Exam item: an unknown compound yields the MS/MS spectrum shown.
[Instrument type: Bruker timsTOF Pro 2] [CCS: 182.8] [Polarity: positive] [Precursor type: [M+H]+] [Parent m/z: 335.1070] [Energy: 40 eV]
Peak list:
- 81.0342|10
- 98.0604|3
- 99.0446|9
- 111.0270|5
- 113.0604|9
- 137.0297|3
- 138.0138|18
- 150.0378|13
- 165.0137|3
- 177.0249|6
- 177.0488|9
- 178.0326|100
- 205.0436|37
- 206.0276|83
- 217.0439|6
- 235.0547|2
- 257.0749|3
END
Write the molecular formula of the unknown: C16H18N2O4S
Can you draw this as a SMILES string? COC(=O)C1(CNC(=O)Cc2nc(-c3ccco3)c(C)s2)CC1
